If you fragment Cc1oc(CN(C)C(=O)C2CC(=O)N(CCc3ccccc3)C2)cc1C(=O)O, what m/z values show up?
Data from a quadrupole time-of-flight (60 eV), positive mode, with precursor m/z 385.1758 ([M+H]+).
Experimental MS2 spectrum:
77.0401|6,79.0191|10,79.0553|9,93.0348|10,103.0555|4,105.0706|86,106.0655|3,117.0714|2,121.0291|100,124.0767|6,134.0608|9,134.0973|4,139.0395|55,178.0878|4
